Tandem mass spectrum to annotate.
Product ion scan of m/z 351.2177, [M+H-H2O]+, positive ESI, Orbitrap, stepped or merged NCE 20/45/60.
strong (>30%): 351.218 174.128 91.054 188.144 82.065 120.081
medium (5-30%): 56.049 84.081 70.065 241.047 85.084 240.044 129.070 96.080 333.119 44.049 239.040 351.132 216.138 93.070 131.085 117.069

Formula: C21H28N4O2
Smiles: O=C(Cn1cc(CC2(O)CCC2)nn1)N1CCC(Cc2ccccc2)CC1
